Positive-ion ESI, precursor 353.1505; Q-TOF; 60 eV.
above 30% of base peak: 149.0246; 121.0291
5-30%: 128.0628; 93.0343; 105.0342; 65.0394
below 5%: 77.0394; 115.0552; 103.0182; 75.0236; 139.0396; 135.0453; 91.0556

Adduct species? [M+H]+. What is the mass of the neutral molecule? 352.1423. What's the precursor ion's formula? C20H21N2O4+. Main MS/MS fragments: 149.0246 C8H5O3+, 128.0628 C10H8+, 121.0291 C7H5O2+, 105.0342 C7H5O+, 93.0343 C6H5O+, 77.0394 C6H5+. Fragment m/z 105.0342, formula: C7H5O+. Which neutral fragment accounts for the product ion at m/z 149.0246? C12H16N2O. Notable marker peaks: 105.0342 = benzoyl, 77.0394 = phenyl. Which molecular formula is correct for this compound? C20H20N2O4. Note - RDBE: 12. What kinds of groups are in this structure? carboxylic acid, amide, benzene ring, piperidine. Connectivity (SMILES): c1cc(C(=O)N2CCC(C(N)=O)(c3ccccc3)CC2)ccc1C(=O)O.
